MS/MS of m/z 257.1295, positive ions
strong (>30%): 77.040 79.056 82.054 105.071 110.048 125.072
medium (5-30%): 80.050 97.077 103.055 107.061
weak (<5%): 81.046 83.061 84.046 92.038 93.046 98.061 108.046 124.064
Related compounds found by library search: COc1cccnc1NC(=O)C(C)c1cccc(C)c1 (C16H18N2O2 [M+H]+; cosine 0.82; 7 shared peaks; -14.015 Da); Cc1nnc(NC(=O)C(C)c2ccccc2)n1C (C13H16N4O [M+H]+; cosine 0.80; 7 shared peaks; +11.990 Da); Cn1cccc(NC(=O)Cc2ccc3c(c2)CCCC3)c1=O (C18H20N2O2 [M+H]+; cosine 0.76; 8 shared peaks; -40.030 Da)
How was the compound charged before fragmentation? [M+H]+
Calculate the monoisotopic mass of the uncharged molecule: 256.1212
Give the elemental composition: C15H16N2O2
Is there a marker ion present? 77.040 = phenyl
Connectivity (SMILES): Cc1ccc(CC(=O)Nc2cccn(C)c2=O)cc1
State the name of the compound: N-(1-methyl-2-oxo-1,2-dihydropyridin-3-yl)-2-(4-methylphenyl)acetamide
Instrument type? Bruker timsTOF Pro 2
Which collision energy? 60 eV
Collision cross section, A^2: 158.8
